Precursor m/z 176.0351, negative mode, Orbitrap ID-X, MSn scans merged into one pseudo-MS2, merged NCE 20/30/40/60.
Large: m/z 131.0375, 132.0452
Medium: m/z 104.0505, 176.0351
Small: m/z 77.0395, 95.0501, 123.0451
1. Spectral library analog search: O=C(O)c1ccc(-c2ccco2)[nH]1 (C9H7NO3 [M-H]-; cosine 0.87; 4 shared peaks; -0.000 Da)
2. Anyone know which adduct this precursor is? [M-H]-
3. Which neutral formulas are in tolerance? C7H9F2NS (0.0 ppm), C9H7NO3 (-1.2 ppm), C4H8ClN5O (+3.6 ppm)
4. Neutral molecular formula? C9H7NO3
5. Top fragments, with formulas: 132.0452 C8H6NO-, 131.0375 C8H5NO-, 104.0505 C7H6N-
6. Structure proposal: O=C(O)c1c[nH]c2cc(O)ccc12
